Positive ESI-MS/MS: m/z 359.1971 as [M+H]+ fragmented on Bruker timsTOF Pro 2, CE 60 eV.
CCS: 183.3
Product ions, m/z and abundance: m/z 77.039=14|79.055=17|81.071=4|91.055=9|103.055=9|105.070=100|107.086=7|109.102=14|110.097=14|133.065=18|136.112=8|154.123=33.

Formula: C20H26N2O4
Smiles: NC(=O)C1CCC(C2CCN(C(=O)Cc3ccc4c(c3)COC4)CC2)O1
Name: (2R,5S)-5-{1-[2-(1,3-dihydro-2-benzofuran-5-yl)acetyl]piperidin-4-yl}oxolane-2-carboxamide
